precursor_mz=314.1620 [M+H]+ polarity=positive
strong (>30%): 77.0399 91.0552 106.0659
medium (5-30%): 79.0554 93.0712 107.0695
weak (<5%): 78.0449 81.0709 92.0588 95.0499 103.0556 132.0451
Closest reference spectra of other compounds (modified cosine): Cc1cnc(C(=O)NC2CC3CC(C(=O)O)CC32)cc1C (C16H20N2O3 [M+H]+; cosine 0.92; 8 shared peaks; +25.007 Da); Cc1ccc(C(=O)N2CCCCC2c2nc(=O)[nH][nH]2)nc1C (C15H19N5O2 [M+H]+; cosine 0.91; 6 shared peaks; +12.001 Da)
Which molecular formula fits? C16H19N5O2
Fragment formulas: 106.0659 C7H8N+, 91.0552 C7H7+, 77.0399 C6H5+
Which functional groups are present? amide; benzene ring
Putative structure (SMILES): O=C(Nc1ccc(Cc2nnn[nH]2)cc1)C1CC12CCOCC2
Which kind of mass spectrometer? Bruker timsTOF Pro 2
CE: 60 eV
Collision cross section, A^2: 182.2
